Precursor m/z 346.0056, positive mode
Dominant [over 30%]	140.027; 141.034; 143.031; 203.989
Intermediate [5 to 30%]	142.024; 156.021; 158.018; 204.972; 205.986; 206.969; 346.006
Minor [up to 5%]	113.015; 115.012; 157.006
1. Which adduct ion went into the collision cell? [M+H]+
2. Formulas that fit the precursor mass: C14H13Cl2NO3S (-2.9 ppm), C11H12ClF3NO2PS (+4.7 ppm), C8H11Cl2FN5O3P (+6.6 ppm), C12H3F4N3O5 (-7.4 ppm); 117 CHNOPSFCl formulas within 10 ppm
3. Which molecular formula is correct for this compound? C14H13Cl2NO3S
4. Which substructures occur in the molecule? methoxy, aniline nitrogen, sulfonamide, benzene ring, aryl chloride
5. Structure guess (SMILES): COc1ccc(Cl)cc1S(=O)(=O)Nc1cccc(Cl)c1C
6. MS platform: Bruker timsTOF Pro 2
7. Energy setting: 20 eV
8. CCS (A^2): 173.3
